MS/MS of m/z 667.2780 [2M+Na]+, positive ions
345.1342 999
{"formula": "C15H19FN4O3", "instrument": "Bruker timsTOF Pro 2", "collision_energy": "20 eV", "ccs": "246.6"}
